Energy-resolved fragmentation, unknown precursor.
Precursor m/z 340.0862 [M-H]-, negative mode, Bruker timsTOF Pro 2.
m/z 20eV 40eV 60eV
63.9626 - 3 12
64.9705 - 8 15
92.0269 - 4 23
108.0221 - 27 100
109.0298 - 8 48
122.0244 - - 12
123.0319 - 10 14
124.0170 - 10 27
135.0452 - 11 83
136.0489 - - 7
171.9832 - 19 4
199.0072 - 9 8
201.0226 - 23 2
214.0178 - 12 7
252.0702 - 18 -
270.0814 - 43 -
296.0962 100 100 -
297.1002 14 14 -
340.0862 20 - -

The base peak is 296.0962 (C14H18NO4S-) when the collision energy is low and 108.0221 (C6H4O2-) when it is high.
Major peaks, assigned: 296.0962 C14H18NO4S-; 270.0814 C12H16NO4S-; 252.0702 C12H14NO3S-; 214.0178 C8H8NO4S-; 201.0226 C8H9O4S-; 171.9832 C6H4O4S-; 135.0452 C8H7O2-; 109.0298 C6H5O2-. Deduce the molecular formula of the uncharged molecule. C15H19NO6S. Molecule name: 2-[1-(2,3-dihydro-1,4-benzodioxine-5-sulfonyl)piperidin-2-yl]acetic acid. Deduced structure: O=C(O)CC1CCCCN1S(=O)(=O)c1cccc2c1OCCO2.
